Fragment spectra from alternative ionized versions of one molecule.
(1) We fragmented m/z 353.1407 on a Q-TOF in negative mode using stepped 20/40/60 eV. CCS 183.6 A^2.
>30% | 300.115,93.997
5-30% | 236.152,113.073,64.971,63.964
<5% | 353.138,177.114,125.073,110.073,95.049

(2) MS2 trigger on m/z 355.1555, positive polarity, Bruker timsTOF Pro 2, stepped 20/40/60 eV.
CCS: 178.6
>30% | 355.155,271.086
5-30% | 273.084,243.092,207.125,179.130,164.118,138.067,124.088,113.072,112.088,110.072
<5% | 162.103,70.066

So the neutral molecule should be 354.1480 from 353.1407 as [M-H]-; 354.1482 from 355.1555 as [M+H]+.
Q: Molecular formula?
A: C14H22N6O3S
Q: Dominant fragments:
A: from the [M+H]+ precursor, 271.086 C10H15N4O3S+; 243.092 C9H15N4O2S+; 179.130 C9H15N4+; 124.088 C6H10N3+; 112.088 C5H10N3+
Q: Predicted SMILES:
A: Cc1cc(N2CCCC(NS(=O)(=O)N(C)CCC#N)C2=O)n(C)n1
